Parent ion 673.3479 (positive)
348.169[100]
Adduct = [2M+Na]+
Neutral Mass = 325.1790
Formula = C19H23N3O2
Fragments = 348.169 C19H23N3NaO2+
Instrument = Bruker timsTOF Pro 2
Collision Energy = 20 eV
Ccs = 251.9
